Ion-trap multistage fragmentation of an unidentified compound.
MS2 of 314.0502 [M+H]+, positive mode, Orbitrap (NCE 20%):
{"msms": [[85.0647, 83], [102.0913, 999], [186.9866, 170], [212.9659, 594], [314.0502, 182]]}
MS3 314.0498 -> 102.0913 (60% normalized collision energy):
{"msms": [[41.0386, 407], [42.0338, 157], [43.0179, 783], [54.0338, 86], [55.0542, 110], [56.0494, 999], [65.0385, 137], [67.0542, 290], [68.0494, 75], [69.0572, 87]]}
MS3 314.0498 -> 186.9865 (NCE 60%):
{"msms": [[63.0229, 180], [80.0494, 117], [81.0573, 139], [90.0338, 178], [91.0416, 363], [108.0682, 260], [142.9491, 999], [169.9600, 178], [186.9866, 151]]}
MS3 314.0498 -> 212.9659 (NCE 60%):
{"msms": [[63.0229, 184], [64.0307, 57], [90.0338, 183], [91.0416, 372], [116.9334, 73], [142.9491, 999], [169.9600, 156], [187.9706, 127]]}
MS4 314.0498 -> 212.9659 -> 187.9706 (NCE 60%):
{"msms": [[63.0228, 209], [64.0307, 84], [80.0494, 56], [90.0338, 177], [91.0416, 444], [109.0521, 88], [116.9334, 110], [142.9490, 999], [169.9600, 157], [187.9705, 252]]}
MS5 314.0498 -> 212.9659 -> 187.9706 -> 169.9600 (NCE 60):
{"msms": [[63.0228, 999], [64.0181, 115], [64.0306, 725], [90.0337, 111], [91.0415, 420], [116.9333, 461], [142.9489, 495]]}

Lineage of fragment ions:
C12H17BrN3O2+ -(C7H5BrN2O)-> C5H12NO+
C12H17BrN3O2+ -(C6H9NO2)-> C6H8BrN2+
C12H17BrN3O2+ -(C5H11NO)-> C7H6BrN2O+
{"formula": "C12H16BrN3O2", "smiles": "Cc1nc(NC(=O)NCC2CCCO2)ccc1Br"}
